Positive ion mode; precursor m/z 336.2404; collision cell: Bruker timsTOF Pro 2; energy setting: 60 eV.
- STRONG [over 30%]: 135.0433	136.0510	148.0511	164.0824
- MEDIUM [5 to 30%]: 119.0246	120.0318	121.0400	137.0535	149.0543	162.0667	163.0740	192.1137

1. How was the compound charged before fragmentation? [M+H]+
2. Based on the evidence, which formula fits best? C17H29N5O2
3. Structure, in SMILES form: CCC(C)NC(=O)C(C)NC(=O)Nc1ccc(N(CC)CC)nc1
4. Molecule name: N-(butan-2-yl)-2-({[6-(diethylamino)pyridin-3-yl]carbamoyl}amino)propanamide
